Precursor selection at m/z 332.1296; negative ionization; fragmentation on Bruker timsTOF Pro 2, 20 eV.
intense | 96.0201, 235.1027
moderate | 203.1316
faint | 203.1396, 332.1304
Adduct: [M-H]-
Neutral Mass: 333.1372
Formula: C14H19N7OS
Rdbe: 9
Smiles: CCCCc1c(C)nc2nc(SCc3nc(=O)[nH][nH]3)nn2c1C
